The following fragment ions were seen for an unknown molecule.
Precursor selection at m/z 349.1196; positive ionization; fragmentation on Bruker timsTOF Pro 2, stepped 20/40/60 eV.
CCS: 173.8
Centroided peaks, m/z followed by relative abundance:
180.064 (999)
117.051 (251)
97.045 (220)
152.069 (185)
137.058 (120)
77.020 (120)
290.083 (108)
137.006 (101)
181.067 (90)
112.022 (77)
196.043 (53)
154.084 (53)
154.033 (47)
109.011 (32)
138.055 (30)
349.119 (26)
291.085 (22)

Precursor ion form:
[M+H]+
Based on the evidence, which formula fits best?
C15H19F3N2O2S
Proposed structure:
CC(=O)NC(CC(=O)N1CCCC(C(F)(F)F)C1)c1cccs1
